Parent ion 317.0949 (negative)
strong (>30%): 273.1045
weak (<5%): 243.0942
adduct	[M-H]-
neutral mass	318.1016
formula	C16H15FN2O4
fragments	273.1045 C15H14FN2O2-
groups	carboxylic acid, amide, methoxy, benzene ring, pyridine, aryl fluoride
smiles	COc1ccc(C(C)NC(=O)c2cccc(C(=O)O)n2)cc1F
instrument	Bruker timsTOF Pro 2
collision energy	20 eV
ccs	184.4
